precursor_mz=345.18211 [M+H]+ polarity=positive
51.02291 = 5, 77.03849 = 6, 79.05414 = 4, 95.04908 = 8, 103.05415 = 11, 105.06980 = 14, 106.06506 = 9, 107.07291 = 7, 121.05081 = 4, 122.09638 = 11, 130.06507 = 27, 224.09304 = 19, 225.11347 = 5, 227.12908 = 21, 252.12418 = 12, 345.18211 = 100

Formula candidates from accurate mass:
C20H20N6 (-0.3 ppm), C16H31ClF2OS (-1.1 ppm), C10H26FN6O4P (+3.2 ppm); 27 CHNOPSFCl formulas within 5 ppm
Which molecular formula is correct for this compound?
C20H20N6
Which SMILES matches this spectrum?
Cc1ccc(Nc2nc(Nc3ccccc3)nc3c2cnn3C)c(C)c1
What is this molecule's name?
N4-(2,4-dimethylphenyl)-1-methyl-N6-phenyl-1H-pyrazolo[3,4-d]pyrimidine-4,6-diamine
MS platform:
Orbitrap ID-X, MSn scans merged into one pseudo-MS2
CE:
NCE 20/40/60 merged
